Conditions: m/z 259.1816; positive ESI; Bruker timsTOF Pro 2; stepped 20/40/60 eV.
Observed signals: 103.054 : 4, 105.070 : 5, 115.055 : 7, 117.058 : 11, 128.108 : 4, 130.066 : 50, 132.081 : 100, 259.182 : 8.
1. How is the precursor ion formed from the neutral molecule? [M+H]+
2. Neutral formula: C16H22N2O
3. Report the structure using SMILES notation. CC(CC1CC1)NC(=O)C1Cc2ccccc2CN1
